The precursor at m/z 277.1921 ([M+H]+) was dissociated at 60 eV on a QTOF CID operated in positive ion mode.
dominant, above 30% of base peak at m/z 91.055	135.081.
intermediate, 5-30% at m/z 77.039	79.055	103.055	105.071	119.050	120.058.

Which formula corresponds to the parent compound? C16H24N2O2. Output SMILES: c1(CN(C)C(=O)C2CCCC2N)ccc(OC)c(C)c1.
